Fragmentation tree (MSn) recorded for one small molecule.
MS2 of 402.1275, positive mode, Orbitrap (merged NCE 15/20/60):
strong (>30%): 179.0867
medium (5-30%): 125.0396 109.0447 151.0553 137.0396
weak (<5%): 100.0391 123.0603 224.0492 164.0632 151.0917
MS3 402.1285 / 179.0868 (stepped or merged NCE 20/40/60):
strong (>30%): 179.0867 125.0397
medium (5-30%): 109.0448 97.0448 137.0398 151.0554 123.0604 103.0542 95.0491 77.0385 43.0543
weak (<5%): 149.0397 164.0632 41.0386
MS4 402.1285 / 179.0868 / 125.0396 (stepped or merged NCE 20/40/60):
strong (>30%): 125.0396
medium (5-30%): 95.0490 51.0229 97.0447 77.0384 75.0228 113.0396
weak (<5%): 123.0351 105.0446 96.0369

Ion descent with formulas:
C20H21FN3O3S+, minus C9H9N3O2S gives C11H12FO+, minus C4H6 gives C7H6FO+
1. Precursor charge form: [M+H]+
2. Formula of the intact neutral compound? C20H20FN3O3S
3. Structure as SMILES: c1cc2c(cc1F)OC(C)(C)CC2NC(=O)CCc1nc(-c2cccs2)no1
